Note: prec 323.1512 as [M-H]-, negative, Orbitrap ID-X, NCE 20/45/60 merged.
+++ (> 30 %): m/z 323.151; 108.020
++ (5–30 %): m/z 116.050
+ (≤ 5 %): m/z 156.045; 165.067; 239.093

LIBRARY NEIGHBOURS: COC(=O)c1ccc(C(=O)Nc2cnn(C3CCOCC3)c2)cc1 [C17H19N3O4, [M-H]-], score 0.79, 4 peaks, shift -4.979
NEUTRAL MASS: 324.1586
FORMULA: C18H20N4O2
FRAGMENTS: 156.045 C10H6NO-; 116.050 C8H6N-; 108.020 C4H2N3O-
SMILES: O=C(Cn1ccc2ccccc21)Nc1cnn(C2CCOCC2)c1
